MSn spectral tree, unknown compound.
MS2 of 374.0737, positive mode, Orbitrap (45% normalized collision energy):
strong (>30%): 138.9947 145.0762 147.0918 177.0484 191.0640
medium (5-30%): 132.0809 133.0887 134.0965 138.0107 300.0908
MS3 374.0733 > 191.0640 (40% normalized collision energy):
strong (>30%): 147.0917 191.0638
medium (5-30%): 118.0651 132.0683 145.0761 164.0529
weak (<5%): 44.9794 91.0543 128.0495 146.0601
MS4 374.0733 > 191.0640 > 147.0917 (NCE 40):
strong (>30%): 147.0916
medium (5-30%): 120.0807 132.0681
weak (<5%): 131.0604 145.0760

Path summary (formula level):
C18H17ClN3O2S+ -(C8H6ClNO2)-> C10H11N2S+ -(CS)-> C9H11N2+
ADDUCT: [M+H]+
FORMULA: C18H16ClN3O2S
SMILES: Cc1ccc(C)c(N2C(=O)CSC2=NNC(=O)c2ccccc2Cl)c1
